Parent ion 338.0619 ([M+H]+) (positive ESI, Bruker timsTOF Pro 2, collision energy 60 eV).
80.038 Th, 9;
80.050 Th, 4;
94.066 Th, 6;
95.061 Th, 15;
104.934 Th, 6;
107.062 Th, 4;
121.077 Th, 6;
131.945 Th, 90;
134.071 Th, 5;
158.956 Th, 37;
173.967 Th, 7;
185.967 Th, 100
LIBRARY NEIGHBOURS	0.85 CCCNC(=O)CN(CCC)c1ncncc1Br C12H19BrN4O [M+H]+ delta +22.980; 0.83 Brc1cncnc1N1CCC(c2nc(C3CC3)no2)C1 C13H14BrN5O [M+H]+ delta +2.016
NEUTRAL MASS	337.0538
FORMULA	C13H16BrN5O
FRAGMENTS	185.967 C5H5BrN3+; 173.967 C4H5BrN3+; 158.956 C4H4BrN2+; 134.071 C7H8N3+; 121.077 C7H9N2+; 95.061 C5H7N2+; 94.066 C6H8N+; 80.038 C4H4N2+
SMILES	C1C(CO)C(c2cnn(C)c2)CN1c1ncncc1Br
